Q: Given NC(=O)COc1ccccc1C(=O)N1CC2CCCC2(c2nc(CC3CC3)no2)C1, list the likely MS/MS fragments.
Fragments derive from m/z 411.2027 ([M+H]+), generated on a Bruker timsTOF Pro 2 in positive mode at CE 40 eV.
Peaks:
110.0972,8(C7H12N+)  121.0292,100(C7H5O2+)  138.0925,2(C8H12NO+)  150.0556,20(C8H8NO2+)  178.0501,8(C9H8NO3+)  192.1132,2(C10H14N3O+)  234.1603,10(C13H20N3O+)  246.1599,6  366.1798,3(C21H24N3O3+)
CCS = 201.5
